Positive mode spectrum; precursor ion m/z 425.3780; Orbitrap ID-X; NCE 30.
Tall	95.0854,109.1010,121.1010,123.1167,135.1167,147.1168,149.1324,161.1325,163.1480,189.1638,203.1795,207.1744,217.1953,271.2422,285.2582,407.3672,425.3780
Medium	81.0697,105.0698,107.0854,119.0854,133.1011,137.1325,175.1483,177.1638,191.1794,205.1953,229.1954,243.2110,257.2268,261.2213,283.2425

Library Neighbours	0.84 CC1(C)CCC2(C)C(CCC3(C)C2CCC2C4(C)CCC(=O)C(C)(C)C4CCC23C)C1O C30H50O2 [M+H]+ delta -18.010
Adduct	[M+H-2H2O]+
Formula	C30H52O3
Class	Lipids and lipid-like molecules > Prenol lipids > Triterpenoids
Groups	alcohol, steroid-type tetracycle, prenyl
Smiles	CC(C)=CCCC(C)(O)C1CCC2(C)C1C(O)CC1C3(C)CCC(O)C(C)(C)C3CCC12C
Name	Protopanaxadiol
Main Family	Betulaceae
